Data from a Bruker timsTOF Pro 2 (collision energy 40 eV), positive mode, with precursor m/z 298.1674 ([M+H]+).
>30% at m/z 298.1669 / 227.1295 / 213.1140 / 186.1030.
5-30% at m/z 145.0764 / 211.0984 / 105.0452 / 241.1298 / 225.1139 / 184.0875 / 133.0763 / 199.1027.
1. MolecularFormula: C16H19N5O
2. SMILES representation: Cc1nc(-c2ccncc2)nc(N2CCN(C)C(=O)C2)c1C
